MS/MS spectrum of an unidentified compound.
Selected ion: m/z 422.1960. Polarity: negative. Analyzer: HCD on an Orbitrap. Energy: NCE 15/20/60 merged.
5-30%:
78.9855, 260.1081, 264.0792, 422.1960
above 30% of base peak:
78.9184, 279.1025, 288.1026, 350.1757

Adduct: [M-H]-
Formula: C25H29NO5
Groups: amide; methoxy; benzene ring
Smiles: O(C)CCCNC(=O)C(C)Oc1cc(C)cc2oc(=O)c(Cc3ccccc3)c(C)c12
Name: 2-[(3-benzyl-4,7-dimethyl-2-oxo-2H-chromen-5-yl)oxy]-N-(3-methoxypropyl)propanamide
